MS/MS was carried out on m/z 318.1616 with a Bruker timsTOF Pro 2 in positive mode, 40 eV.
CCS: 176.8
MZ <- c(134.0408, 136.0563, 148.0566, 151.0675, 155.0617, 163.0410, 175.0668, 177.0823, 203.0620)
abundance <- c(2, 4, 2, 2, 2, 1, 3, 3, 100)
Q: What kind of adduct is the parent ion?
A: [M+H]+
Q: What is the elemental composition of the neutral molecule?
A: C17H20FN3O2
Q: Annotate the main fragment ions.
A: 203.0620 C11H8FN2O+
Q: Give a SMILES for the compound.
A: Cc1c(C(=O)NCC2CCCOC2)cnn1-c1ccccc1F
